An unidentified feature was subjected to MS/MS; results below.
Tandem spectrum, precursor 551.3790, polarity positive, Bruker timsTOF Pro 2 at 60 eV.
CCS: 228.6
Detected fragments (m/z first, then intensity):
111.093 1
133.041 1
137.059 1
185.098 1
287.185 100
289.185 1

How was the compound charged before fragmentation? [2M+Na]+. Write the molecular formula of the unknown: C14H24N4O. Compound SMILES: COC1(C)CCCN(Cc2nnc3n2CCCC3)C1.
